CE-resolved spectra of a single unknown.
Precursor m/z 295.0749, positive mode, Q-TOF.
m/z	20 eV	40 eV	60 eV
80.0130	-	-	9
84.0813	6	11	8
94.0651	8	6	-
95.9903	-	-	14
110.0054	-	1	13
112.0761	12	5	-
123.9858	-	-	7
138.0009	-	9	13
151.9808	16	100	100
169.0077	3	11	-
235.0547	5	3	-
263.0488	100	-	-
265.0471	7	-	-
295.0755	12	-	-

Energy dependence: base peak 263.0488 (C12H11N2O3S+) at low CE -> 151.9808 (C6H2NO2S+) at high CE.
Q: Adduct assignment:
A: [M+H-CH3OH]+
Q: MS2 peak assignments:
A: 263.0488 C12H11N2O3S+; 151.9808 C6H2NO2S+; 138.0009 C6H4NOS+; 112.0761 C6H10NO+; 110.0054 C5H4NS+; 95.9903 C4H2NS+; 84.0813 C5H10N+
Q: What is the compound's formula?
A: C14H18N2O5S
Q: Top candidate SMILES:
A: COC(=O)c1sccc1NC(=O)C1CCCN(C(=O)OC)C1
